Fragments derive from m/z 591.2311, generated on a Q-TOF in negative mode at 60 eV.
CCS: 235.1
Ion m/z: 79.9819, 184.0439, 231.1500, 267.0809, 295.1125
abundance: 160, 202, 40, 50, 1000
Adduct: [2M-H]-
Neutral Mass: 296.1195
Formula: C14H20N2O3S
Groups: amide; sulfonamide; benzene ring
Smiles: Cc1cc(C)c(S(N)(=O)=O)cc1C(=O)NCC1CCC1
